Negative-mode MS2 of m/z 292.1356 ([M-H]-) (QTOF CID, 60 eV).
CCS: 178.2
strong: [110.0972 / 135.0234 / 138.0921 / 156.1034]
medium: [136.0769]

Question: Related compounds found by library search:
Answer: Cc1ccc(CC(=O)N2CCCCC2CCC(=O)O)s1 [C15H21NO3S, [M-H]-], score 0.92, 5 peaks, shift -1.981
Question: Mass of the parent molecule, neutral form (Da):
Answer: 293.1427
Question: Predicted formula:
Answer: C16H20FNO3
Question: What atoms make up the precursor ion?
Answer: C16H19FNO3-
Question: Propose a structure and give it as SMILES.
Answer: O=C(O)CCC1CCCCN1C(=O)Cc1ccc(F)cc1
Question: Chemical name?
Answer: 3-{1-[2-(4-fluorophenyl)acetyl]piperidin-2-yl}propanoic acid
